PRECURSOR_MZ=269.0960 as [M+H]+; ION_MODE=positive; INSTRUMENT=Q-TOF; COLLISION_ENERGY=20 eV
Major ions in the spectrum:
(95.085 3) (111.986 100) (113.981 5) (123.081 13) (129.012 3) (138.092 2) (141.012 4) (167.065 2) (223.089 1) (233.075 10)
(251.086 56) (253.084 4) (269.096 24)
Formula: C12H16N2O3S. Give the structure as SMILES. O=C(O)CCC1CCCCN1C(=O)c1cscn1.
